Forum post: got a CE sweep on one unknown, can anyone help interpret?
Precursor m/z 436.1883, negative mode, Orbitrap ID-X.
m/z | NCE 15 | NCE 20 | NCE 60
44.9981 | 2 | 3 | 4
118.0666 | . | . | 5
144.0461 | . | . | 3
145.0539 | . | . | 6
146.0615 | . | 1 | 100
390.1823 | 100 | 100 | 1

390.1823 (C23H24N3O3-) dominates at low energy and 146.0615 (C9H8NO-) at high energy.
Adduct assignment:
[M+HCOO]-
Which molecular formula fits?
C23H25N3O3
Translate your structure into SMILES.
Cc1ccc(C(=O)N2CCC(NC(=O)Cc3ccc4c(c3)NC(=O)C4)CC2)cc1
